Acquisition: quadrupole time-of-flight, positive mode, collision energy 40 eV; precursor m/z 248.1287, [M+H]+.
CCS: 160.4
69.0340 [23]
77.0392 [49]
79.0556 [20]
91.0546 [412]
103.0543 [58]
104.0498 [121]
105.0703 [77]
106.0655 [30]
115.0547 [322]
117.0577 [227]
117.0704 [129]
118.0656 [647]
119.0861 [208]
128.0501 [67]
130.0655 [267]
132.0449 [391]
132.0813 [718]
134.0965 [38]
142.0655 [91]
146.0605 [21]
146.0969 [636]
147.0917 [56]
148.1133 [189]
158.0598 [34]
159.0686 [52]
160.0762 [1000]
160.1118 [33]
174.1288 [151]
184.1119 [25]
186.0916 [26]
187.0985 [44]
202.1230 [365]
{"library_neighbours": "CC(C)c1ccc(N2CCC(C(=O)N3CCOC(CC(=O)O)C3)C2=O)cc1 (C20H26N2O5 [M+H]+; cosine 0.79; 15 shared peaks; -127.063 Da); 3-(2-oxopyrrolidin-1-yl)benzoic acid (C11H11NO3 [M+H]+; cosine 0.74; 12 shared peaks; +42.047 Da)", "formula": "C14H17NO3", "smiles": "CC(C)c1ccc(N2CCC(C(=O)O)C2=O)cc1"}
